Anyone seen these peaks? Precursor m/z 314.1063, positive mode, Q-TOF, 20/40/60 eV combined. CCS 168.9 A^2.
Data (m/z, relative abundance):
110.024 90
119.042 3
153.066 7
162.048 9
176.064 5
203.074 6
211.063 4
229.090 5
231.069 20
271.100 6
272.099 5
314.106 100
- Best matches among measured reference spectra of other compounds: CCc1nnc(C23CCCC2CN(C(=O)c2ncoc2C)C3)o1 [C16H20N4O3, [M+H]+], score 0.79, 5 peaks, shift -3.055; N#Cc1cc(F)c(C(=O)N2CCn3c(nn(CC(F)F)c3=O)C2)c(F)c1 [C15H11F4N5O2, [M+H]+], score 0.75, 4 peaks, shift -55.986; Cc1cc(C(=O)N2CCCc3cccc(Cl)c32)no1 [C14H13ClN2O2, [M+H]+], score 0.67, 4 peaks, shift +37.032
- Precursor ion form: [M+H]+
- Which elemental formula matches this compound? C12H13F2N5O3
- Which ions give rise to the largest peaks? 231.069 C8H9F2N4O2+, 162.048 C5H6F2N3O+, 110.024 C5H4NO2+
- Structure, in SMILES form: Cc1cc(C(=O)N2CCn3c(nn(CC(F)F)c3=O)C2)no1
